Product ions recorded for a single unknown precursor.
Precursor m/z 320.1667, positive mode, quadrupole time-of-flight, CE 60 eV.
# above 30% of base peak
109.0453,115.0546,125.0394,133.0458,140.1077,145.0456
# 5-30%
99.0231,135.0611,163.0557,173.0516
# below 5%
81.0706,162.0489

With [M+H]+ as the ion type, we get M = 320.1667 - 1.0073 = 319.1594.
26 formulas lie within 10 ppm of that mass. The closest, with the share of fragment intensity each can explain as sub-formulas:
C8H23F2N7O2S -2.4 ppm, 51%
C18H22FNO3 +3.3 ppm, 98%
C16H19F2N5 -4.5 ppm, 87%
C8H20F3N7O3 +4.5 ppm, 51%
Anyone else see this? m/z 140.1077 fits C8H14NO+ from C18H22FNO3 but nothing from C16H19F2N5.
Top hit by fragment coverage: C18H22FNO3 [+3.3 ppm, RDBE 8]
Top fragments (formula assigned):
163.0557 C10H8FO+, loss of C8H15NO2
162.0489 C10H7FO+, loss of C8H16NO2
145.0456 C10H6F+, loss of C8H17NO3
140.1077 C8H14NO+, loss of C10H9FO2
135.0611 C9H8F+, loss of C9H15NO3
133.0458 C9H6F+, loss of C9H17NO3
115.0546 C9H7+, loss of C9H16FNO3
109.0453 C7H6F+, loss of C11H17NO3; fluorobenzyl
99.0231 C8H3+, loss of C10H20FNO3
Solution: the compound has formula C18H22FNO3 and SMILES O=C(O)CCC1CCCCN1C(=O)C1CC1c1ccc(F)cc1.
